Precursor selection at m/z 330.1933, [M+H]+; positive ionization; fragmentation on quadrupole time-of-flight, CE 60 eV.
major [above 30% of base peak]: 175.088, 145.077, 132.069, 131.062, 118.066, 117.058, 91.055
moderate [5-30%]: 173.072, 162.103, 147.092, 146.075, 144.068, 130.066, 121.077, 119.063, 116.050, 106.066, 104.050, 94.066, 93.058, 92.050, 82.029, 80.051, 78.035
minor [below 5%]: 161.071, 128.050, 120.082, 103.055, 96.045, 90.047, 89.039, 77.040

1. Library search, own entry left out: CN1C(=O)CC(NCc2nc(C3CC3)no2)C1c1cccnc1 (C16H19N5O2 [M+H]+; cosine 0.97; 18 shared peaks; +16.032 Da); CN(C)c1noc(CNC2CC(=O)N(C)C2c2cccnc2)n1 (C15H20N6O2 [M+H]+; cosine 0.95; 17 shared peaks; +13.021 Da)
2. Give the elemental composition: C17H23N5O2
3. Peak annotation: 145.077 C9H9N2+, 118.066 C8H8N+, 117.058 C8H7N+
4. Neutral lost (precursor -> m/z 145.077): C8H15N3O2
5. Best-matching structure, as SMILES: CN1C(=O)CC(NCc2nc(C(C)(C)C)no2)C1c1cccnc1
6. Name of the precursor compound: (4R,5S)-4-{[(3-tert-butyl-1,2,4-oxadiazol-5-yl)methyl]amino}-1-methyl-5-(pyridin-3-yl)pyrrolidin-2-one
